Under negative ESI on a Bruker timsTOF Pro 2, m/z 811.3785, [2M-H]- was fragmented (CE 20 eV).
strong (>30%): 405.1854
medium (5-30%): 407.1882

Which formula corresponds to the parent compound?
C21H30N2O4S
Which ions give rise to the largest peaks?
405.1854 C21H29N2O4S-
